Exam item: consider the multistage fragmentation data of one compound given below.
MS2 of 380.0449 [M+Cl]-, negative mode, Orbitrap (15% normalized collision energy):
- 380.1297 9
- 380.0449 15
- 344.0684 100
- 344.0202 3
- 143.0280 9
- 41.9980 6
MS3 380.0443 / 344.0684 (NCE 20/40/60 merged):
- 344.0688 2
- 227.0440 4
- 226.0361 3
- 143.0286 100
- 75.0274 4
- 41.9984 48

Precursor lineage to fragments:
C14H14ClF3N3O2S-, minus ClH gives C14H13F3N3O2S-
FORMULA	C14H14F3N3O2S
SMILES	CCCSc1nnc(CNC(=O)c2cccc(C(F)(F)F)c2)o1
